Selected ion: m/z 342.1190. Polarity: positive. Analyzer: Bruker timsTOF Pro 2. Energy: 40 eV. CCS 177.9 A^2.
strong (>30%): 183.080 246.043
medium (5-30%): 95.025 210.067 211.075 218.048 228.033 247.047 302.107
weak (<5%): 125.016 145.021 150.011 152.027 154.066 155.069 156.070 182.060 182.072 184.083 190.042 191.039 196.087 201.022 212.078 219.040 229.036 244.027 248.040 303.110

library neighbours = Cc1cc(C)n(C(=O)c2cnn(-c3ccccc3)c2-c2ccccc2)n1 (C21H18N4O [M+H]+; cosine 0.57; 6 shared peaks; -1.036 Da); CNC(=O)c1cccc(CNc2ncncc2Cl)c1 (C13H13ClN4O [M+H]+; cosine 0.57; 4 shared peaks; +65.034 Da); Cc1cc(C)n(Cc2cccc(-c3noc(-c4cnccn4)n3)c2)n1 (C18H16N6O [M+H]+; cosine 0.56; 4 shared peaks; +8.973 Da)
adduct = [M+H]+
candidate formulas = C11H15F4N5O3 (+1.8 ppm), C8H20Cl2F3N7 (+2.3 ppm), C10H24N5O2PS2 (+2.4 ppm), C16H18ClF2N3O (+3.2 ppm), C11H18ClF6N3 (+7.0 ppm); 64 CHNOPSFCl formulas within 10 ppm
formula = C16H18ClF2N3O
precursor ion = C16H19ClF2N3O+
fragments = 302.107 C16H17ClN3O+, 246.043 C12H9ClN3O+, 211.075 C12H9N3O+
smiles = Cc1cc(Cl)ccc1NC(=O)c1nn(CC(C)C)cc1C(F)F
